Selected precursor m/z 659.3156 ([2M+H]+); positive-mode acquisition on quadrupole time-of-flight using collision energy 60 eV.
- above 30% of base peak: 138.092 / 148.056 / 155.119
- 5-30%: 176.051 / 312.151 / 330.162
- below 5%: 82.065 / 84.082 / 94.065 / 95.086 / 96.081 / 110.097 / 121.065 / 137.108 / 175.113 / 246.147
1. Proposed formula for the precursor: C36H41F2N6O4+
2. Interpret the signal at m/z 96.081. C6H10N+
3. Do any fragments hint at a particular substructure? 84.082 = tetrahydropyridinium (piperidine type)
4. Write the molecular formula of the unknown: C18H20FN3O2
5. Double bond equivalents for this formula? 10
6. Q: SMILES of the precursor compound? O=C(Cc1c[nH]c2cc(F)ccc12)NC1CCC(=O)NC12CCC2
